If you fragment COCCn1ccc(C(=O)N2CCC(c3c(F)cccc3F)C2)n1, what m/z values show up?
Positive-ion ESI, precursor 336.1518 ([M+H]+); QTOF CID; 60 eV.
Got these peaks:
Product m/z	93.0452	95.0243	109.0400	121.0404	127.0362	153.0665
INTENSITY	88	999	105	59	80	494
